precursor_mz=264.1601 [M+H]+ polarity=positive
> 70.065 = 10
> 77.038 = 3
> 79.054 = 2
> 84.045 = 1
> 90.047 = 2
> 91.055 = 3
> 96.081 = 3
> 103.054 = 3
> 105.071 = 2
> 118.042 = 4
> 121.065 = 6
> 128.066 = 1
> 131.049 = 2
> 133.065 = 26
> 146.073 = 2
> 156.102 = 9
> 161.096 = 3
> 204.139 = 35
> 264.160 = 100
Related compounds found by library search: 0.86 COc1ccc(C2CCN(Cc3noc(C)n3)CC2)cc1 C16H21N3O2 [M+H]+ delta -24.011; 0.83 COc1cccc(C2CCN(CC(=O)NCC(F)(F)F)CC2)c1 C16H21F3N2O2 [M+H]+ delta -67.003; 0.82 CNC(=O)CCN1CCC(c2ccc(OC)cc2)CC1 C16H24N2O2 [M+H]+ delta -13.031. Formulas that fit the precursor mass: C15H21NO3 (+2.6 ppm), C13H23F2NS (+3.4 ppm), C9H22N5O2P (+6.5 ppm), C13H18FN5 (-6.8 ppm); 8 CHNOPSFCl formulas within 10 ppm. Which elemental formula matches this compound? C15H21NO3. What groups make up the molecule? carboxylic acid; methoxy; tertiary amine; benzene ring; piperidine. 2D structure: c1cc(OC)ccc1C1CCN(CCC(=O)O)CC1. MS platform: Bruker timsTOF Pro 2. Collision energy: 20/40/60 eV combined. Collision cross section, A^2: 165.9.
